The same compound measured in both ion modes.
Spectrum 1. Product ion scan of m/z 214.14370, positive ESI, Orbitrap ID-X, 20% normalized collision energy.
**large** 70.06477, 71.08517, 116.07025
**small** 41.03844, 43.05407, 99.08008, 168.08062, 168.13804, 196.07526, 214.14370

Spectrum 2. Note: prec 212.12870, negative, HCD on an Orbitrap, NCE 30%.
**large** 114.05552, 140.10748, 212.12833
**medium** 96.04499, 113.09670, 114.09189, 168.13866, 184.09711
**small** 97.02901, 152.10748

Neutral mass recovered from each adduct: 213.1364 from 214.14370 as [M+H]+; 213.1360 from 212.12870 as [M-H]-.
Question: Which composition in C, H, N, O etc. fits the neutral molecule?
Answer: C11H19NO3
Question: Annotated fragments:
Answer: from the [M-H]- precursor, 184.09711 C9H14NO3-, 168.13866 C10H18NO-, 140.10748 C8H14NO-, 114.05552 C5H8NO2-, 96.04499 C5H6NO-
Question: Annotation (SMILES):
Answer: C1CC(NC(=O)C(C)C(C)C)(C(=O)O)C1
